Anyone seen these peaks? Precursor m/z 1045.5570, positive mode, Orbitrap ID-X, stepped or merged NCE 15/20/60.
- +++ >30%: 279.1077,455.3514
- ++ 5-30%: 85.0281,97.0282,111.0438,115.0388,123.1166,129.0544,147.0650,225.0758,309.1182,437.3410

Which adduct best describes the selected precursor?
[M+H]+
Elemental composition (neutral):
C52H84O21
Library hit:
Jujuboside B
SMILES:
CC(C)=CC1CC(C)(O)C2C3CCC4C5(C)CCC(OC6OCC(O)C(OC7OC(CO)C(O)C(O)C7OC7OCC(O)C(O)C7O)C6OC6OC(C)C(O)C(O)C6O)C(C)(C)C5CCC4(C)C34COC2(C4)O1
